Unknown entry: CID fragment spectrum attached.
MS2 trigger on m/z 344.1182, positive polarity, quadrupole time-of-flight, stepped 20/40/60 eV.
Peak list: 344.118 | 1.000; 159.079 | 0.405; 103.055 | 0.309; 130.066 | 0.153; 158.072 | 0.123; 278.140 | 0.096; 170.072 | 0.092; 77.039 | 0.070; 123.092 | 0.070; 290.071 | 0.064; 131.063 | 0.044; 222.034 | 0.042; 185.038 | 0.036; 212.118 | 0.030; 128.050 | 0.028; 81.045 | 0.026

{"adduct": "[M+H]+", "neutral_mass": "343.1103", "precursor_ion": "C16H18N5O2S+", "fragments": "158.072 C9H8N3+; 123.092 C7H11N2+; 77.039 C6H5+", "diagnostic_ions": "77.039 = phenyl", "formula": "C16H17N5O2S", "smiles": "O=S(=O)(Nc1cc(-c2ccccc2)n[nH]1)c1cnn(C2CCC2)c1", "name": "1-cyclobutyl-N-(3-phenyl-1H-pyrazol-5-yl)-1H-pyrazole-4-sulfonamide"}
